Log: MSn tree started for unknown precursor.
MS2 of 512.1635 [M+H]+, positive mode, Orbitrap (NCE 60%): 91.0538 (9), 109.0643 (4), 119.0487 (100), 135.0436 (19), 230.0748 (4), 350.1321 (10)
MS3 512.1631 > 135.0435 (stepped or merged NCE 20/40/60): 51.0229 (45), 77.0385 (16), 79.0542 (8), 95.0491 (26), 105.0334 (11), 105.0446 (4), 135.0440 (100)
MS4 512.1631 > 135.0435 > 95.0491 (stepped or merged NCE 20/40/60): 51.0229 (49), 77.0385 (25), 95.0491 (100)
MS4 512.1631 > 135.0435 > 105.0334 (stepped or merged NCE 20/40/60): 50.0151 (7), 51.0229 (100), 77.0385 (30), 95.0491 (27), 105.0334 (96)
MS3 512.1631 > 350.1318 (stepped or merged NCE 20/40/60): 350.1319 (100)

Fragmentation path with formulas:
C29H26N3O4S+ -(C21H19N3O2S)-> C8H7O2+ -(C2O)-> C6H7O+
C29H26N3O4S+ -(C21H19N3O2S)-> C8H7O2+ -(CH2O)-> C7H5O+
C29H26N3O4S+ -(C9H6O3)-> C20H20N3OS+
- Candidate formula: C29H25N3O4S
- What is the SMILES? Cc1ccccc1C(=O)N1CCc2cc(-c3nc(NC(=O)Cc4ccc5c(c4)OCO5)sc3C)ccc21
